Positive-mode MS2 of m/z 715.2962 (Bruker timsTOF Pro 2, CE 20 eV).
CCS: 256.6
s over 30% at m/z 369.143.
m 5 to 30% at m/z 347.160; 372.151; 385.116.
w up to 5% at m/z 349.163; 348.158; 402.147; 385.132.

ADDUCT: [2M+Na]+
FORMULA: C18H22N2O5
